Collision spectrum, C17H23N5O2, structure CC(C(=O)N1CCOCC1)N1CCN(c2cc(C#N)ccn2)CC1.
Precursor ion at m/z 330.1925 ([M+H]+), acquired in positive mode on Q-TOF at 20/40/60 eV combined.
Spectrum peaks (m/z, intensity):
large (over 30%):
215.1299 / 172.0877 / 146.0720 / 330.1926
medium (5 to 30%):
103.0293 / 157.0638
small (up to 5%):
144.0564 / 130.0405 / 119.0605 / 186.0910 / 156.0567 / 120.0568
